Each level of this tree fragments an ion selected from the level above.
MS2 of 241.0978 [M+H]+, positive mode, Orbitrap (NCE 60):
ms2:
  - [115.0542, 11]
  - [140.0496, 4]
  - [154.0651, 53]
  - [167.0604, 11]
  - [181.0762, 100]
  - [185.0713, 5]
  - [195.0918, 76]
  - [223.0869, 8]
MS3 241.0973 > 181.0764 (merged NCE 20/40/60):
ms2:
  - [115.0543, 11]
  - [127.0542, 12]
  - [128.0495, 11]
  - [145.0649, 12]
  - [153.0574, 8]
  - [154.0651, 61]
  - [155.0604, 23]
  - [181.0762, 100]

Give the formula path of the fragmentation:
C14H13N2O2+ -(C2H4O2)-> C12H9N2+
{"formula": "C14H12N2O2", "name": "3-(9H-pyrido(3,4-b)indol-1-yl)propanoic acid", "smiles": "O=C(O)CCc1nccc2c1[nH]c1ccccc12"}
